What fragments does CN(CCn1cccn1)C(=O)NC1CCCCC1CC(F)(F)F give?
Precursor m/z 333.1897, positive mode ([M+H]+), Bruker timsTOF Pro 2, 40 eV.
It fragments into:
30-100%: 101.0717 | 5-30%: 265.1529	126.1032 | 0-5%: 95.0612	152.0825
CCS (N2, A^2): 173.3
